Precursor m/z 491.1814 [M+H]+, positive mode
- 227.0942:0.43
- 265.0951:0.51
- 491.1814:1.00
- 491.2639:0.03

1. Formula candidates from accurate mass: C23H22F4N6O2 (+0.2 ppm), C19H36ClFN2O5S2 (+0.6 ppm), C19H34Cl2F2N4O2S (-1.3 ppm); 180 CHNOPSFCl formulas within 5 ppm
2. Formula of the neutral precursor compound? C23H22F4N6O2
3. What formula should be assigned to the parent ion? C23H23F4N6O2+
4. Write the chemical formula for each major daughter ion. 265.0951 C14H12F3N2+; 227.0942 C9H12FN4O2+
5. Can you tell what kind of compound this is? Pyridines and derivatives / Bipyridines and oligopyridines
6. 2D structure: Cc1cc(C(C)Nc2nccc(N3C(=O)OCC3C(C)F)n2)ncc1-c1ccnc(C(F)(F)F)c1
7. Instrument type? Orbitrap ID-X
8. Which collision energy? NCE 20%
